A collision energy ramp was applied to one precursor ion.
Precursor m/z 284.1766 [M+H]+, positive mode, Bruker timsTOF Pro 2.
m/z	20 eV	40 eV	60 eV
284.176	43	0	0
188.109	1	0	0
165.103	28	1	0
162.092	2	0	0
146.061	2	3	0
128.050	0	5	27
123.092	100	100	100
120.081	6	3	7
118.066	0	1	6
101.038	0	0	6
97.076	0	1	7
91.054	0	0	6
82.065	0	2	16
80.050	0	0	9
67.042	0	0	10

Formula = C17H21N3O
Smiles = Cc1n[nH]c(C)c1C(C)CC(=O)N1CCc2ccccc21
Name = 1-(2,3-dihydro-1H-indol-1-yl)-3-(3,5-dimethyl-1H-pyrazol-4-yl)butan-1-one
